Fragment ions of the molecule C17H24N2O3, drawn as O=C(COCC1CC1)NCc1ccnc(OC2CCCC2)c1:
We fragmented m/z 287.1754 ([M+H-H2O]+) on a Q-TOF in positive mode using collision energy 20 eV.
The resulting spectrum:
97.102 16
114.129 20
118.066 12 C8H8N+
146.061 100 C9H8NO+
173.071 2 C10H9N2O+
174.056 66 C10H8NO2+
191.083 14 C10H11N2O2+
287.177 26 C17H23N2O2+
